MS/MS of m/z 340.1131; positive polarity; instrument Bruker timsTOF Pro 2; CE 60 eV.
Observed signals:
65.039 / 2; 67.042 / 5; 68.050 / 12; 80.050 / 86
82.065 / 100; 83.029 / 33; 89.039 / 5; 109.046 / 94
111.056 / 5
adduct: [M+H]+
neutral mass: 339.1053
precursor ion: C15H19FN3O3S+
fragments: 109.046 C7H6F+; 82.065 C5H8N+; 80.050 C5H6N+; 68.050 C4H6N+; 67.042 C4H5N+
diagnostic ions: 109.046 = fluorobenzyl
formula: C15H18FN3O3S
rdbe: 8
groups: sulfonamide, benzene ring, piperidine, aryl fluoride
smiles: Cc1cc(F)cc(S(=O)(=O)N2CCC(c3nc(C)no3)CC2)c1
